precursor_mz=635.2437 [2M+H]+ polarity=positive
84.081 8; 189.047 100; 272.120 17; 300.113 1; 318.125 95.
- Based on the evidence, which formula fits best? C16H16FN3O3
- What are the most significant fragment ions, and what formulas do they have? 318.125 C16H17FN3O3+, 272.120 C15H15FN3O+, 84.081 C5H10N+
- Diagnostic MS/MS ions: 84.081 = tetrahydropyridinium (piperidine type)
- Contained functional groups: carboxylic acid; amide; benzene ring; piperidine; pyrazole; aryl fluoride
- What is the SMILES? O=C(c1ccc(-n2cccn2)c(F)c1)N1CCCCC1C(=O)O
- Instrument: Bruker timsTOF Pro 2
- CE: 40 eV
- Collision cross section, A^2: 236.0
